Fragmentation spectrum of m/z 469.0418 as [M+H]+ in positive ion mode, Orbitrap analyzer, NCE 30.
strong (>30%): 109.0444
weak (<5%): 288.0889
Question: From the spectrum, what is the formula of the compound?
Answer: C20H14BrFN6O2
Question: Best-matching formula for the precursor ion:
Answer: C20H15BrFN6O2+
Question: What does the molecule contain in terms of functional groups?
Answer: benzene ring, imidazole, pyrimidine, aryl fluoride, aryl bromide
Question: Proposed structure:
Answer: Cn1c(=O)[nH]c(=O)c2c1n1c(-c3ccc(Br)cc3)nnc1n2Cc1ccc(F)cc1
